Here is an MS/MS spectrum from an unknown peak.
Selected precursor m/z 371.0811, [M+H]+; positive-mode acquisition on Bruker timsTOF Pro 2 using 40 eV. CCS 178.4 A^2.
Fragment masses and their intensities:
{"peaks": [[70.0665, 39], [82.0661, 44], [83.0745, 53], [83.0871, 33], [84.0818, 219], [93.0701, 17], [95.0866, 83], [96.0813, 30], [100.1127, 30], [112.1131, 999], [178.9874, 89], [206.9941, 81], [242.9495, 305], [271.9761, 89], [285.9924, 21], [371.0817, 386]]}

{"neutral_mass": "370.0730", "precursor_ion": "C14H19ClF3N2O2S+", "diagnostic_ions": "84.0818 = tetrahydropyridinium (piperidine type)", "formula": "C14H18ClF3N2O2S", "rdbe": "5", "smiles": "O=S(=O)(NC(C)C1CCCNC1)c1cc(C(F)(F)F)ccc1Cl"}
